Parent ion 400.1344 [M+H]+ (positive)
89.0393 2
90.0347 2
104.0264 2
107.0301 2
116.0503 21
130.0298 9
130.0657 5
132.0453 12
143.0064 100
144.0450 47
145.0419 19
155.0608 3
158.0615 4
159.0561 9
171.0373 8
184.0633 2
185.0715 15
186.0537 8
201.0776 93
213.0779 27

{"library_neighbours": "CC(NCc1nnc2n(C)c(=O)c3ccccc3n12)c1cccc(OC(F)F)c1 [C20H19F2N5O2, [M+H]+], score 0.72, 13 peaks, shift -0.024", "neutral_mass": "399.1262", "formula": "C20H19ClFN5O", "fragments": "213.0779 C11H9N4O+, 201.0776 C10H9N4O+, 171.0373 C9H9ClF+, 130.0657 C9H8N+", "smiles": "Cn1c(=O)c2ccccc2n2c(CNC(C)(C)c3cccc(Cl)c3F)nnc12", "instrument": "Bruker timsTOF Pro 2", "collision_energy": "60 eV", "ccs": "188.3"}
